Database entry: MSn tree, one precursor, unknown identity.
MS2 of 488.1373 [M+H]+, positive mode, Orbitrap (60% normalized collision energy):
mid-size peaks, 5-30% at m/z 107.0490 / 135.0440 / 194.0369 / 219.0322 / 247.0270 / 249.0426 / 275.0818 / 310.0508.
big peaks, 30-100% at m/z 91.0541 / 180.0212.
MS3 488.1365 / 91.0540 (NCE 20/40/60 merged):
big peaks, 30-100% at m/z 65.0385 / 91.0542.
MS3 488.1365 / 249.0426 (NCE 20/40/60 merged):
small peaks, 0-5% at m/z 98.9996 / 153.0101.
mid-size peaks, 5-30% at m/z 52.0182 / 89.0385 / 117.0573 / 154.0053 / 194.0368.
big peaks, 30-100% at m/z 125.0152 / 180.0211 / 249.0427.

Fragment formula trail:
C27H23ClN3O4+, minus C20H16ClN3O4 gives C7H7+
C27H23ClN3O4+, minus C15H13NO2 gives C12H10ClN2O2+
1. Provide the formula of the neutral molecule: C27H22ClN3O4
2. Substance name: Nidufexor
3. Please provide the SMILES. Cn1nc(C(=O)N(Cc2ccccc2)Cc2ccc(C(=O)O)cc2)c2c1-c1cc(Cl)ccc1OC2
